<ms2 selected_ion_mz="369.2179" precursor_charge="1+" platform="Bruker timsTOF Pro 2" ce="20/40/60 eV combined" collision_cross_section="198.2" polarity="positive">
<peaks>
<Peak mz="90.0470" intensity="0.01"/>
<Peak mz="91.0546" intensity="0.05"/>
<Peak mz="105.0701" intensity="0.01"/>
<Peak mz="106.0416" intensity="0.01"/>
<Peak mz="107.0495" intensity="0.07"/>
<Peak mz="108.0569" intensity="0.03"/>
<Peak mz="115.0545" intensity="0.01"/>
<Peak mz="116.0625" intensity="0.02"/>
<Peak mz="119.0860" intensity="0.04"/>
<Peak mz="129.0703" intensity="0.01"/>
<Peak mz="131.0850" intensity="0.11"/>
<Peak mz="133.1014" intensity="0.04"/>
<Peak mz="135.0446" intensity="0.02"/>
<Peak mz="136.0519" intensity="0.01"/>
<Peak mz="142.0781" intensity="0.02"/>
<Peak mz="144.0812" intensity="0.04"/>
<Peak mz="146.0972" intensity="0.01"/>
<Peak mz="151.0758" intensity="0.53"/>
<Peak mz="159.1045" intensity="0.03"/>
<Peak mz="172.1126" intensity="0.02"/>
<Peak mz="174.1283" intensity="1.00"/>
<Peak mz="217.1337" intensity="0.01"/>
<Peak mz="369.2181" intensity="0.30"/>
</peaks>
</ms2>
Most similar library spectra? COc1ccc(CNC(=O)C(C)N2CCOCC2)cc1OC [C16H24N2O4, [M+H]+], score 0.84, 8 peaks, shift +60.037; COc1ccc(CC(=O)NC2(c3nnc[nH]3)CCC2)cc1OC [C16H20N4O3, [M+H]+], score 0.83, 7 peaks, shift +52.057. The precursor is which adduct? [M+H]+. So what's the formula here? C22H28N2O3. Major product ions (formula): 174.1283 C12H16N+; 151.0758 C9H11O2+; 144.0812 C10H10N+; 133.1014 C10H13+; 131.0850 C10H11+; 119.0860 C9H11+; 107.0495 C7H7O+; 91.0546 C7H7+. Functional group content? amide; methoxy; tertiary amine; benzene ring. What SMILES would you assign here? COc1ccc(CNC(=O)C(C)N2CCc3cc(C)ccc3C2)cc1OC.
